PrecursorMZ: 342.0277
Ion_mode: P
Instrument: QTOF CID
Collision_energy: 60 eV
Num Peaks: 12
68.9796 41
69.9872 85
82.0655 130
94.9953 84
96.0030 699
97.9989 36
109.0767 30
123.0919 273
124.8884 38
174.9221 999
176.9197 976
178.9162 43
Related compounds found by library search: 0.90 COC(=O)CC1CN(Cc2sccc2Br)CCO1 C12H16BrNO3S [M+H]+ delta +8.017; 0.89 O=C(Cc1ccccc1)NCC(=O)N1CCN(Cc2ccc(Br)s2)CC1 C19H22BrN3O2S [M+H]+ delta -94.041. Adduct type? [M+H]+. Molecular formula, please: C13H16BrN3OS. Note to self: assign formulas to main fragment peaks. 174.9221 C5H4BrS+; 123.0919 C7H11N2+; 96.0030 C5H4S+; 94.9953 C5H3S+. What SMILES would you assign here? Cc1nn(C)c(C)c1CC(=O)NCc1cc(Br)cs1.
